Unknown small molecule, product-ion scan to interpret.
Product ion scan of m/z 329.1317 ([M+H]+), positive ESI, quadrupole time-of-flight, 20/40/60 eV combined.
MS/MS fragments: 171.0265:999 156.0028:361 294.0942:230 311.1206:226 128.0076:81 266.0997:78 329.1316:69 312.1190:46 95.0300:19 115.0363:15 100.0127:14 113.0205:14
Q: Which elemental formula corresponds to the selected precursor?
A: C15H19F2N2O4+
Q: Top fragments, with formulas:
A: 311.1206 C15H17F2N2O3+, 294.0942 C15H14F2NO3+, 171.0265 C8H5F2O2+, 156.0028 C7H2F2O2+, 128.0076 C6H2F2O+
Q: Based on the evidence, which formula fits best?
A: C15H18F2N2O4
Q: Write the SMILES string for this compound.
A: O=C(N)CC1(O)CCCN(C(=O)c2c(F)ccc(F)c2OC)C1
Q: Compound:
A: 2-[1-(3,6-difluoro-2-methoxybenzoyl)-3-hydroxypiperidin-3-yl]acetamide
